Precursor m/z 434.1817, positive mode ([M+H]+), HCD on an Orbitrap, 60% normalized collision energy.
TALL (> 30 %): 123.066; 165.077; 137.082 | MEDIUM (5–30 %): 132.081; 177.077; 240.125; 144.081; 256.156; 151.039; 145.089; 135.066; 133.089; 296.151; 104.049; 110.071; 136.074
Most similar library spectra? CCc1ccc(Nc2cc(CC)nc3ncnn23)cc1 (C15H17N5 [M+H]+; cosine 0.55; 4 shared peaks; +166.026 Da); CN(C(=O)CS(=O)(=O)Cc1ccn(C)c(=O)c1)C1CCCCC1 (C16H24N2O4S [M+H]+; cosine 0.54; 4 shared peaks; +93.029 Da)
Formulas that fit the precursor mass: C21H31ClF2NO2P (-1.1 ppm), C23H23N5O4 (-1.3 ppm), C16H29ClN7O3P (-3.2 ppm), C14H30F2N5O4PS (+4.6 ppm), C17H36ClNO5S2 (+4.8 ppm); 75 CHNOPSFCl formulas within 5 ppm
Formula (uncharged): C23H23N5O4
Exercise: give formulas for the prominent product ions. 165.077 C7H9N4O+; 137.082 C6H9N4+; 123.066 C5H7N4+
Compound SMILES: O=C(COc1ccc2c(c1)OCO2)Nc1cc(N2CCN(c3ccccc3)CC2)ncn1
